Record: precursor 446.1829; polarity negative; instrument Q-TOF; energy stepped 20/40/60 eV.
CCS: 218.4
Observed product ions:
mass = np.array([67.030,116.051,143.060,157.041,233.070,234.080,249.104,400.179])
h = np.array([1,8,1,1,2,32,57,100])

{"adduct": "[M+HCOO]-", "formula": "C23H23N5O2", "smiles": "COc1ccc(-c2nn(-c3ccccc3)cc2C(=O)NCCCn2ccnc2)cc1", "name": "N-[3-(1H-imidazol-1-yl)propyl]-3-(4-methoxyphenyl)-1-phenyl-1H-pyrazole-4-carboxamide"}
